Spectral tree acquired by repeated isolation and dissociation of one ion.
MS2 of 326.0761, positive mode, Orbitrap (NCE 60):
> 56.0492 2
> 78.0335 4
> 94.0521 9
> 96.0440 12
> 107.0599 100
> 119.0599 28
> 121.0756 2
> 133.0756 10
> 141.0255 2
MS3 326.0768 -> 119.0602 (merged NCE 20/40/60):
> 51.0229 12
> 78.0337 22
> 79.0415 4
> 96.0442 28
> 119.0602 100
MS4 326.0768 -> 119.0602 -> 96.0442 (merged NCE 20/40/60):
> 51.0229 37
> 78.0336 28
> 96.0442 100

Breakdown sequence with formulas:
C14H14F2N3O2S+ -(C7H7F2NO2S)-> C7H7N2+
Precursor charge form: [M+H]+. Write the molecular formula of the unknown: C14H13F2N3O2S. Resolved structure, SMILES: O=S(=O)(NC1CN(c2ccccn2)C1)c1cc(F)cc(F)c1.
